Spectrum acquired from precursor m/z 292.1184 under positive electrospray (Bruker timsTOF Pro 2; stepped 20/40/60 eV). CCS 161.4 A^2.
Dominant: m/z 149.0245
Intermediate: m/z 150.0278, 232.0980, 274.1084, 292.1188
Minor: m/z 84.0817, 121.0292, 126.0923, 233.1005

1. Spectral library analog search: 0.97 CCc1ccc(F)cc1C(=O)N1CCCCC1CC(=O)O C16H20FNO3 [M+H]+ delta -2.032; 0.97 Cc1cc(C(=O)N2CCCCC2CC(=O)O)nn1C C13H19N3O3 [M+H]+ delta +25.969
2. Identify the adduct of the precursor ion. [M+H]+
3. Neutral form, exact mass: 291.1107
4. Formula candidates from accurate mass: C11H13F4N5 (+1.4 ppm), C15H17NO5 (+1.5 ppm), C10H18ClN5O3 (+4.5 ppm), C8H20ClF2N5S (+5.2 ppm); 26 CHNOPSFCl formulas within 10 ppm
5. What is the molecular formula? C15H17NO5
6. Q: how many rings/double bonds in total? 8
7. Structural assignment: O=C(O)CC1CCCCN1C(=O)c1cccc2c1OCO2
8. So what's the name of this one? 2-[1-(1,3-dioxaindane-4-carbonyl)piperidin-2-yl]acetic acid
